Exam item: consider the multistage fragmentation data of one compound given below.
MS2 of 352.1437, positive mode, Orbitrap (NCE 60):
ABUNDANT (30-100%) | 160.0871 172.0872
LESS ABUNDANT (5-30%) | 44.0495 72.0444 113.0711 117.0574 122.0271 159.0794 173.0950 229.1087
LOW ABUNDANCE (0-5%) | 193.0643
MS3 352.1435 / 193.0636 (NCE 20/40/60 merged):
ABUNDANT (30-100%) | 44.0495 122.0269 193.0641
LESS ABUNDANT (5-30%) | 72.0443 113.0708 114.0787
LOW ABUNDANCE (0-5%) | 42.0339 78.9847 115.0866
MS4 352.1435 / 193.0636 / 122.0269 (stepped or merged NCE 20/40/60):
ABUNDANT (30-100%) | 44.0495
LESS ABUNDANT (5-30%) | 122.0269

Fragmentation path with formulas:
C15H22N5O3S+, minus C9H9N3 gives C6H13N2O3S+, minus C3H5NO gives C3H8NO2S+
ADDUCT	[M+H]+
FORMULA	C15H21N5O3S
SMILES	n1c(-c2ccncc2)cc(C)n1CCNC(=O)CN(C)S(C)(=O)=O
